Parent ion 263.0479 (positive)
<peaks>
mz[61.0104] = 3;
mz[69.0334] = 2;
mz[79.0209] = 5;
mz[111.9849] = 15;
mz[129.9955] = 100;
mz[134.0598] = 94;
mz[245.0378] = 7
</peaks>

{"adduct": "[M+H]+", "formula": "C12H10N2O3S", "groups": "carboxylic acid, amide, benzene ring, thiazole", "smiles": "Cc1cc(NC(=O)c2cscn2)ccc1C(=O)O", "instrument": "Orbitrap ID-X", "collision_energy": "30% (normalized)"}
